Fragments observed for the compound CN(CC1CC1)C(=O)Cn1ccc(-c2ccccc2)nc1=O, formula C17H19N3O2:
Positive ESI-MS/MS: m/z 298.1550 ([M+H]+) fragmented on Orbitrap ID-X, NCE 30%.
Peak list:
> 30 %: 185.071 213.066
5–30 %: 156.044
≤ 5 %: 86.096 298.155
